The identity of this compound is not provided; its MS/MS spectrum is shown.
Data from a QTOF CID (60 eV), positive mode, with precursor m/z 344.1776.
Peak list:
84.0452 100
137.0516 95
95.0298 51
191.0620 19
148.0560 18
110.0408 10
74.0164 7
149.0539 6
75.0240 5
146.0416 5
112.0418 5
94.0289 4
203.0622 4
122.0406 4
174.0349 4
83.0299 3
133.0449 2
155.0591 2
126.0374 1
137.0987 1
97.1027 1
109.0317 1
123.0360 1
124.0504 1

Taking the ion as [M+H]+, the neutral mass is 344.1776 - 1.0073 = 343.1703 Da.
46 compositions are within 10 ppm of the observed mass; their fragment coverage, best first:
C12H19F2N9O +6.6 ppm, 97%
C17H27FNO3P -2.7 ppm, 96%
C19H22FN3O2 +2.1 ppm, 95%
C16H23F2N3O3 -1.2 ppm, 92%
C16H26FN3O2S -7.7 ppm, 89%
While C19H22FN3O2 and C12H19F2N9O explain an equal share of the peaks, the assignment goes to C19H22FN3O2 (+2.1 ppm, RDBE 10).
Can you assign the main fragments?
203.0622 C11H8FN2O+, loss of C8H15NO
191.0620 C10H8FN2O+, loss of C9H15NO
174.0349 C10H5FNO+, loss of C9H18N2O
137.0516 C7H6FN2+, loss of C12H17NO2
95.0298 C6H4F+, loss of C13H19N3O2
94.0289 C5H4NO+, loss of C14H19FN2O
84.0452 C4H6NO+, loss of C15H17FN2O
Assign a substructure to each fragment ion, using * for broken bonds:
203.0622 *CC(C*)c1nc(-c2ccc(F)cc2)no1
95.0298 *c1ccc(F)cc1
84.0452 *C1CC(=O)N(*)C1
Assigned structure C1CCCCC(N2CC(c3nc(-c4ccc(F)cc4)no3)CC2=O)C1; molecular formula C19H22FN3O2.
